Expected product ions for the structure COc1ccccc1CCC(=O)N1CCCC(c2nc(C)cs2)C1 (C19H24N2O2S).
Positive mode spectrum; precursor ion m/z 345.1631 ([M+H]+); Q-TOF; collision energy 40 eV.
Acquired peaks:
s (> 30 %) at m/z 121.0652 [C8H9O+], 154.0692 [C8H12NS+], 183.0958 [C9H15N2S+].
m (5–30 %) at m/z 91.0544 [C7H7+], 93.0700 [C7H9+], 114.0376 [C5H8NS+], 126.0377 [C6H8NS+], 135.0808 [C9H11O+], 140.0535 [C7H10NS+], 156.0651, 166.0696 [C9H12NS+], 185.0929.
w (≤ 5 %) at m/z 70.0652 [C4H8N+], 84.0809 [C5H10N+], 105.0701 [C8H9+], 112.0220 [C5H6NS+].
